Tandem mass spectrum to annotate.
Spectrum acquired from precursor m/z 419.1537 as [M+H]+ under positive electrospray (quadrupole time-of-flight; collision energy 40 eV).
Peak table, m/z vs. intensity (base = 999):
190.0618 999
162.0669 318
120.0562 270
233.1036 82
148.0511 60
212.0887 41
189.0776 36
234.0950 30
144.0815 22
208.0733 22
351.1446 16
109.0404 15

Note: [M+H]+ assumed; M = 419.1537 - 1.0073 = 418.1464 Da.
188 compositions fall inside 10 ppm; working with C20H20F2N4O4 (+2.8 ppm; RDBE 12).
Annotated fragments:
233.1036 C11H13N4O2+, loss of C9H8F2O2
212.0887 C11H12F2NO+, loss of C9H9N3O3
189.0776 C9H9N4O+, loss of C11H12F2O3
148.0511 C7H6N3O+, loss of C13H15F2NO3
120.0562 C6H6N3+, loss of C14H15F2NO4
Assigned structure Cc1oc(-c2cnn(C)c2)nc1C(=O)N1CCOC(c2cccc(OC(F)F)c2)C1; molecular formula C20H20F2N4O4.
